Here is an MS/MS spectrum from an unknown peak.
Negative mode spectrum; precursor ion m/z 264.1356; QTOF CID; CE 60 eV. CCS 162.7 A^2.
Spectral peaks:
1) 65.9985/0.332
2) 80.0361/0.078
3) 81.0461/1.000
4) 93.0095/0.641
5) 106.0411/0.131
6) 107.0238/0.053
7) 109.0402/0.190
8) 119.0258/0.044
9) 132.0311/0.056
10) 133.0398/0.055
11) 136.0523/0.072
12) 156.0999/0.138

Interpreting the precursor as [M-H]- gives M = 264.1356 + 1.0073, i.e. 265.1429 Da.
Mass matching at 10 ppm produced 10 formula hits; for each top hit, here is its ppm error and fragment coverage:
C13H19N3O3 +0.9 ppm, 98%
C10H20FN3O4 -3.4 ppm, 96%
C8H20ClN7O +4.1 ppm, 77%
C7H20N7O2P +4.8 ppm, 96%
C11H24NO4P -5.3 ppm, 81%
Final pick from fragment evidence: C13H19N3O3, at +0.9 ppm, RDBE 6.
Main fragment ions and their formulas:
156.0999 C8H14NO2-, loss of C5H4N2O
133.0398 C7H5N2O-, loss of C6H13NO2
132.0311 C7H4N2O-, loss of C6H14NO2
109.0402 C5H5N2O-, loss of C8H13NO2
106.0411 C5H4N3-, loss of C8H14O3
93.0095 C4HN2O-, loss of C9H17NO2
81.0461 C4H5N2-, loss of C9H13NO3
Fragment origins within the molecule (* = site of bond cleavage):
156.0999 *N1CCCC(CCC(=O)O)C1
109.0402 *C(=O)c1cn[nH]c1C
93.0095 *C(=O)c1cn[nH]c1*
81.0461 *c1cn[nH]c1C
Result: 3-[1-(5-methyl-1H-pyrazole-4-carbonyl)piperidin-3-yl]propanoic acid | C13H19N3O3 | Cc1[nH]ncc1C(=O)N1CCCC(CCC(=O)O)C1
